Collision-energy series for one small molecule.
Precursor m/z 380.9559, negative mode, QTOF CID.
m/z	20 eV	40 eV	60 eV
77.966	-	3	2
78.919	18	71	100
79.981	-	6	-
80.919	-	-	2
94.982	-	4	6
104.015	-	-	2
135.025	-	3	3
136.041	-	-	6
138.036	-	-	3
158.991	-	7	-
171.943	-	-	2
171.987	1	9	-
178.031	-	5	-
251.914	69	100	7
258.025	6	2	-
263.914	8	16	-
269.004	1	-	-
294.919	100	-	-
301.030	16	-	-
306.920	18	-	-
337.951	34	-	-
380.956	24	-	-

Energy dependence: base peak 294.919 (C7H5BrFN2O3S-) at low CE -> 78.919 (Br-) at high CE.
Note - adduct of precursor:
[M-H]-
Which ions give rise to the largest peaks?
337.951 C10H10BrFNO4S-; 306.920 C8H5BrFN2O3S-; 301.030 C11H10FN2O5S-; 294.919 C7H5BrFN2O3S-; 263.914 C7H4BrFNO2S-; 251.914 C6H4BrFNO2S-; 78.919 Br-
Give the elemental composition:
C11H12BrFN2O5S
Give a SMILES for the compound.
COC(=O)CCNS(=O)(=O)c1cc(C(N)=O)c(F)cc1Br
